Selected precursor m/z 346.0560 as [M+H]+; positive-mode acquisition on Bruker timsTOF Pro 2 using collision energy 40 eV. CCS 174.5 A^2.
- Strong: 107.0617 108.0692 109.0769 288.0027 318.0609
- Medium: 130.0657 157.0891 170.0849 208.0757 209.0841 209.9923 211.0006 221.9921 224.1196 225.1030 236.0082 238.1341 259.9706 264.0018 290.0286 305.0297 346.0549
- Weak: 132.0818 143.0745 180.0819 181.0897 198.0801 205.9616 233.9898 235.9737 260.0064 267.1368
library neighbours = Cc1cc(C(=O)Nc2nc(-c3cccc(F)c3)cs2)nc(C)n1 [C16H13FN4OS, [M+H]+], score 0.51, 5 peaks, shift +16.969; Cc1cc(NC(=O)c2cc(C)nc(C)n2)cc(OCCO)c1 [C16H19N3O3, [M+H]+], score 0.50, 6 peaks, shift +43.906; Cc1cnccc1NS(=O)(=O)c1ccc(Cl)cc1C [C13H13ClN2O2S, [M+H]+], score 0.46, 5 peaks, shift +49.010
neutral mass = 345.0477
formula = C16H16BrN3O
fragments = 318.0609 C15H17BrN3+, 109.0769 C6H9N2+, 108.0692 C6H8N2+
groups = amide, benzene ring, pyrimidine, aryl bromide
smiles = Cc1cc(C(=O)N2CCCc3cc(Br)ccc32)nc(C)n1
name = 6-bromo-1-(2,6-dimethylpyrimidine-4-carbonyl)-1,2,3,4-tetrahydroquinoline
